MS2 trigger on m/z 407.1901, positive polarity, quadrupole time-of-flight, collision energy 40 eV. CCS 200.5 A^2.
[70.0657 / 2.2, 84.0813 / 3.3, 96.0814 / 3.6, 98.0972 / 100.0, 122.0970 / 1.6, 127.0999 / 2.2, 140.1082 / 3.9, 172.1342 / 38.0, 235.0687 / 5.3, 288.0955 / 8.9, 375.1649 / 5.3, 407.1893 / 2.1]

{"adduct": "[M+H]+", "candidate_formulas": "C14H26F4N4O5 (-2.7 ppm), C20H24F2N4O3 (+2.9 ppm), C15H33ClF2N4S2 (+6.2 ppm), C22H27FO6 (+9.0 ppm); 127 CHNOPSFCl formulas within 10 ppm", "formula": "C20H24F2N4O3", "precursor_ion": "C20H25F2N4O3+", "fragments": "288.0955 C15H12F2N3O+, 172.1342 C9H18NO2+, 98.0972 C6H12N+", "smiles": "c12ccc(OC(F)F)cc1c(NC1CCN(CC(O)COC)CC1)c(C#N)cn2"}
